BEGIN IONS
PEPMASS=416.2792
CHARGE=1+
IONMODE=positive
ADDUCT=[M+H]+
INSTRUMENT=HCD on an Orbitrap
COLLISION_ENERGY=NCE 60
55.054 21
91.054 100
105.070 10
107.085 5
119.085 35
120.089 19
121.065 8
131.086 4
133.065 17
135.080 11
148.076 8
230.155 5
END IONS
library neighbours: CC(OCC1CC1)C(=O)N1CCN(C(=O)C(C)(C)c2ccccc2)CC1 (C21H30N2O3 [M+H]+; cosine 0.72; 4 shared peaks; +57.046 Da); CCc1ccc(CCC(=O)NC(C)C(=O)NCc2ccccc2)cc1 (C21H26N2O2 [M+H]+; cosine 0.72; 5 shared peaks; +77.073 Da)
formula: C25H37NO4
fragments: 148.076 C9H10NO+; 135.080 C9H11O+; 133.065 C9H9O+; 121.065 C8H9O+; 119.085 C9H11+; 105.070 C8H9+; 91.054 C7H7+; 55.054 C4H7+
groups: phenol; alcohol; secondary amine; benzene ring
smiles: C(CCCCNCC(O)c1ccc(O)c(CO)c1)COCCCCc1ccccc1
name: salmeterol
